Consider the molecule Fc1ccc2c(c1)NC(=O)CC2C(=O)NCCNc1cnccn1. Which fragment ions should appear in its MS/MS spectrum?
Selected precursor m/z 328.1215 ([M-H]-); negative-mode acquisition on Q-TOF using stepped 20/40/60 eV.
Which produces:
MODERATE, 5-30%: 134.0416 [C8H5FN-] 146.0414 [C9H5FN-] 149.0286 190.0303 310.1112 [C16H13FN5O-]. INTENSE, 30-100%: 162.0360 [C9H5FNO-] 164.0520 [C9H7FNO-] 328.1213 [C16H15FN5O2-].
